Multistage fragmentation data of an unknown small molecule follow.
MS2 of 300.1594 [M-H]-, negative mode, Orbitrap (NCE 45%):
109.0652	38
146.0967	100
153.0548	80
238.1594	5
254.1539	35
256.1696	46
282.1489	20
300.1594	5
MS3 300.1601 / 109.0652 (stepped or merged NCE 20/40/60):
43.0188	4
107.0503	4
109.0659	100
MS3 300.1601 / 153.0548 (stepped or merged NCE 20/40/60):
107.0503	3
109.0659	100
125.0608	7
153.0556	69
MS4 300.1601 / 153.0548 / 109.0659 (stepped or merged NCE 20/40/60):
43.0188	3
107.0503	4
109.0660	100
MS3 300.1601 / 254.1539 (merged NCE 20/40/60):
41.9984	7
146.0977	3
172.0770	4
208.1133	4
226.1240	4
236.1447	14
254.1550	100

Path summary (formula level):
C18H22NO3-, minus C11H13NO2 gives C7H9O-
C18H22NO3-, minus C10H13N gives C8H9O3-, minus CO2 gives C7H9O-
C18H22NO3-, minus CH2O2 gives C17H20NO-
FORMULA	C18H23NO3
SMILES	O=C(O)C1CCCCC1C(=O)Nc1cccc2c1CCCC2
